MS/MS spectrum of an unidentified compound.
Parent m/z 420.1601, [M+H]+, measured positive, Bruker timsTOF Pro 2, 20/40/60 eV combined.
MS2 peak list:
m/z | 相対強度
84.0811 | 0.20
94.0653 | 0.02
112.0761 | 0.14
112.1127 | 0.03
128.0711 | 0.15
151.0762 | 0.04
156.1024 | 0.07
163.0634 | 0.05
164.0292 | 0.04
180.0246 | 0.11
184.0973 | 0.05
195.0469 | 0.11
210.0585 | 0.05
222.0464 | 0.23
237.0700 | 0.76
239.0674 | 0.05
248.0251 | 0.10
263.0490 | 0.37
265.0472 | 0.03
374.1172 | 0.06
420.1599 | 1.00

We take [M+H]+, so the intact neutral weighs 420.1601 - 1.0073 = 419.1528 Da.
Note: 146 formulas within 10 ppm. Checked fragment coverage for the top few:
C15H20F3N7O4 -0.2 ppm, 79%
C13H25N9O3S2 +1.5 ppm, 80%
C20H25N3O5S +3.2 ppm, 95%
Fragments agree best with C20H25N3O5S, which has 10 rings plus double bonds and a +3.2 ppm error.
Working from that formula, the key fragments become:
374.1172 C18H20N3O4S+, loss of ethanol (C2H6O)
184.0973 C9H14NO3+, loss of C11H12N2O2S
156.1024 C8H14NO2+, loss of C12H12N2O3S
128.0711 C6H10NO2+, loss of C14H16N2O3S
112.0761 C6H10NO+, loss of C14H16N2O4S
84.0811 C5H10N+, loss of C15H16N2O5S; tetrahydropyridinium (piperidine type)
Result: ethyl 4-{[4-(2,4-dimethoxyphenyl)-1,3-thiazol-2-yl]carbamoyl}piperidine-1-carboxylate | C20H25N3O5S | CCOC(=O)N1CCC(C(=O)Nc2nc(-c3ccc(OC)cc3OC)cs2)CC1
